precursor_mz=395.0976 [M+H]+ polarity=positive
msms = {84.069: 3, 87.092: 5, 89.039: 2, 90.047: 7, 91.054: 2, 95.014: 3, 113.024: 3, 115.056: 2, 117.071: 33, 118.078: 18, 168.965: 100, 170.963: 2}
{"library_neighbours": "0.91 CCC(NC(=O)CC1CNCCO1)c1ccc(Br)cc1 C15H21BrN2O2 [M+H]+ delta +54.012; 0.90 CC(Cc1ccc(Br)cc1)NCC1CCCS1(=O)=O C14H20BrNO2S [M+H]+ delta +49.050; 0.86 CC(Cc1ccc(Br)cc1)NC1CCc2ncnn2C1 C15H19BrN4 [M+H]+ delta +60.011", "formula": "C18H23BrN2O3", "diagnostic_ions": "91.054 = benzyl/tropylium", "smiles": "CCC(c1ccc(Br)cc1)N1CCN(C(=O)C2(C(=O)O)CC2)CC1", "instrument": "Bruker timsTOF Pro 2", "collision_energy": "60 eV", "ccs": "185.6"}
